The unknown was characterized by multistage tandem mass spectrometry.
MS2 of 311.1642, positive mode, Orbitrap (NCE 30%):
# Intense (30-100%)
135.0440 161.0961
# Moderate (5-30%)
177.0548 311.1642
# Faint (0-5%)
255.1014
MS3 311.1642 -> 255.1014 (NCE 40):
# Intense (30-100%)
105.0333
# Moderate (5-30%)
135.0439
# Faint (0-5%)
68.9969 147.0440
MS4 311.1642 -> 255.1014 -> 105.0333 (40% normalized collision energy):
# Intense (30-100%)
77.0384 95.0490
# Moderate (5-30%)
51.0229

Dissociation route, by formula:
C20H23O3+ -(C4H8)-> C16H15O3+ -(C9H10O2)-> C7H5O+
{"adduct": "[M+H]+", "formula": "C20H22O3", "smiles": "COc1ccc(C(=O)CC(=O)c2ccc(C(C)(C)C)cc2)cc1", "name": "Avobenzone"}
